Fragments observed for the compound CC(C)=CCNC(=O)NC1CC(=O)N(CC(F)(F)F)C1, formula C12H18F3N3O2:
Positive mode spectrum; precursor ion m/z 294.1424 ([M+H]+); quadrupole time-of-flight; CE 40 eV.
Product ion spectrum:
209.0536 [0.225] 189.0472 [0.191] 167.0465 [0.137] 166.0476 [1.000] 146.0415 [0.420] 141.0641 [0.066] 139.0515 [0.024] 138.0526 [0.090] 118.0466 [0.038] 110.0224 [0.059] 96.0447 [0.060]
Ion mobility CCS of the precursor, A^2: 162.8
